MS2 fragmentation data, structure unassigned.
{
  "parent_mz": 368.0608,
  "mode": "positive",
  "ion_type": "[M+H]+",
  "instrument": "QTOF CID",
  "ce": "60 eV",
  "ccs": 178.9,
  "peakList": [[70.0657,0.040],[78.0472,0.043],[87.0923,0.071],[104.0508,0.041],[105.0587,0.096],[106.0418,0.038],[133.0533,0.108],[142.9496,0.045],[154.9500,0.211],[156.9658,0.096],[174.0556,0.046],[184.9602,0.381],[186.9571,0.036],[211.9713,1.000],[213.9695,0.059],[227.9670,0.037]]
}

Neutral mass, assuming [M+H]+: 368.0608 - 1.0073 = 367.0535 Da.
Elemental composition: C15H18BrN3O3, +1.0 ppm, RDBE 8.
Going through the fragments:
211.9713 C8H7BrNO+, loss of C7H12N2O2
184.9602 C7H6BrO+, loss of C8H13N3O2
156.9658 C6H6Br+, loss of C9H13N3O3
154.9500 C6H4Br+, loss of C9H15N3O3
133.0533 C8H7NO+, loss of C7H12BrN2O2
105.0587 C7H7N+, loss of C8H12BrN2O3
87.0923 C4H11N2+, loss of C11H8BrNO3
Solution: 4-{3-[(3R)-3-aminopyrrolidin-1-yl]-3-oxopropyl}-7-bromo-3,4-dihydro-2H-1,4-benzoxazin-3-one (C15H18BrN3O3), SMILES NC1CCN(C(=O)CCN2C(=O)COc3cc(Br)ccc32)C1.
